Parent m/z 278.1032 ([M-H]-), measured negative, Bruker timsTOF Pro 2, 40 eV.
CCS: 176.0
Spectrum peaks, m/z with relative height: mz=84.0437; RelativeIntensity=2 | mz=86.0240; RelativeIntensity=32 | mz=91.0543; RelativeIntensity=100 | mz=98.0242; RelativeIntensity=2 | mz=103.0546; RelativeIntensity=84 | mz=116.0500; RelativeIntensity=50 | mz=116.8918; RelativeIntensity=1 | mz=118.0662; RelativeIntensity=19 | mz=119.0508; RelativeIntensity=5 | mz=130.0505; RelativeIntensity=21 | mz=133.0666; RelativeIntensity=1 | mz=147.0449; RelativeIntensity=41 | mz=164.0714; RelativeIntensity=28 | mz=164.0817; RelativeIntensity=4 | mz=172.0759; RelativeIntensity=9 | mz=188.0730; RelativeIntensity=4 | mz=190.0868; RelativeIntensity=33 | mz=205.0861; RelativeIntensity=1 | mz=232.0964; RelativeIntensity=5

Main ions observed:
190.0868 C11H12NO2-; 164.0714 C9H10NO2-; 147.0449 C9H7O2-; 130.0505 C5H8NO3-; 116.0500 C8H6N-; 103.0546 C8H7-; 91.0543 C7H7-; 86.0240 C3H4NO2-
Single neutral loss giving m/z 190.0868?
C3H4O3
Formula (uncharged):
C14H17NO5
rdbe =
7
Structure, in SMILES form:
O=C(O)C(Cc1ccccc1)NC(=O)C1COCCO1
